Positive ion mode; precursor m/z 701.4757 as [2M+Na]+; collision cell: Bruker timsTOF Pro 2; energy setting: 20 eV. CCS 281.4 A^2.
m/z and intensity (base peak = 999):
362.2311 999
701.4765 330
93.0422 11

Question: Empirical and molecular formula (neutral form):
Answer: C20H29N5
Question: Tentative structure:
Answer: Cn1cnnc1CN1CCC2(CCN(Cc3ccccc3)CC2)CC1
